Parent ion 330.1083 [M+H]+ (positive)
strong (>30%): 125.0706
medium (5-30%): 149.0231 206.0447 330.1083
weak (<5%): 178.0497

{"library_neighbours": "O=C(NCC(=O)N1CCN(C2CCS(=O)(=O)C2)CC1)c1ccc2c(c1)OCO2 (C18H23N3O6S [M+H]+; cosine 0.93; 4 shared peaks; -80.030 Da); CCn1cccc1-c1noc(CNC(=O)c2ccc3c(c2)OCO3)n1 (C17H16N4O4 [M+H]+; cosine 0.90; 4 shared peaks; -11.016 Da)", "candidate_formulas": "C16H15N3O5 (-0.4 ppm), C13H19ClF3NO3 (+1.4 ppm), C12H19F3NO4P (+2.0 ppm), C11H18F3N3O3S (-3.3 ppm), C12H22F2NO3PS (-4.8 ppm); 28 CHNOPSFCl formulas within 5 ppm", "formula": "C16H15N3O5", "precursor_ion": "C16H16N3O5+", "smiles": "CC(=NNC(=O)CNC(=O)c1ccc2c(c1)OCO2)c1ccco1", "name": "N-(2-{2-[1-(2-furyl)ethylidene]hydrazino}-2-oxoethyl)-1,3-benzodioxole-5-carboxamide", "instrument": "Orbitrap ID-X", "collision_energy": "15% (normalized)"}
